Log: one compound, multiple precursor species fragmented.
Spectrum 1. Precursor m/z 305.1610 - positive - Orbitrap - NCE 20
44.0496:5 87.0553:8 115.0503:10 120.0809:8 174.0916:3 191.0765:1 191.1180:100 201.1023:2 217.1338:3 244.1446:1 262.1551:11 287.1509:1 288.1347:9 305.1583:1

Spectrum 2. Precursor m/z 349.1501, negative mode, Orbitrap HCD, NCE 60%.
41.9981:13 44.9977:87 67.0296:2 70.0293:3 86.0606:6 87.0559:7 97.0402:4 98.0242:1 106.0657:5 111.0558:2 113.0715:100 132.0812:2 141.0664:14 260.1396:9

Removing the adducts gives 304.1537 from 305.1610 as [M+H]+, 304.1519 from 349.1501 as [M+HCOO]-.
formula: C15H20N4O3
fragments: from the [M+H]+ precursor, 288.1347 C15H18N3O3+; 262.1551 C14H20N3O2+; 191.1180 C11H15N2O+; 120.0809 C8H10N+; 115.0503 C4H7N2O2+
smiles: Cc1ccc(N2CCC(NC(=O)C(C)NC(N)=O)C2=O)cc1
